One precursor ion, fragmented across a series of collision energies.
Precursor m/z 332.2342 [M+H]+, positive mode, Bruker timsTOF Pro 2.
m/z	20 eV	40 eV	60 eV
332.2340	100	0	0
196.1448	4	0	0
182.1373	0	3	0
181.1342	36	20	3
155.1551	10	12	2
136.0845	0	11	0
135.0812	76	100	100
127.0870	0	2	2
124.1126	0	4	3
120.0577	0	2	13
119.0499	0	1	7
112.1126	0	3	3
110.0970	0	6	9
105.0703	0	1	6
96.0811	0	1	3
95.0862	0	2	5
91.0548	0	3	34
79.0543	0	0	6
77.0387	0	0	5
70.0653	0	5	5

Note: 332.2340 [C19H30N3O2+] is the top peak at low CE, replaced by 135.0812 [C9H11O+] once the energy is high.
Annotate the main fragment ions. 181.1342 C10H17N2O+; 155.1551 C9H19N2+; 135.0812 C9H11O+; 91.0548 C7H7+. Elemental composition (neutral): C19H29N3O2. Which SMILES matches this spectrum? O=C(NCc1ccc(OC)c(C)c1)N1CCCC2CN(C)CCC21. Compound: N-[(4-methoxy-3-methylphenyl)methyl]-6-methyl-decahydro-1,6-naphthyridine-1-carboxamide.
